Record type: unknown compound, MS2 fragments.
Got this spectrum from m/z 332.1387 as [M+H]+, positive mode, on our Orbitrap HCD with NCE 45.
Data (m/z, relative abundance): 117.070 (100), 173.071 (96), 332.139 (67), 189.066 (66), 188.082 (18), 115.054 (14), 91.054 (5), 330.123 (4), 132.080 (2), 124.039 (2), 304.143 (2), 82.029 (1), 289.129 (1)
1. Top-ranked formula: C20H17N3O2
2. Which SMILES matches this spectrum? c1(C2(c3nc(-c4ccc5oc(CC)nc5c4)no3)CC2)ccccc1
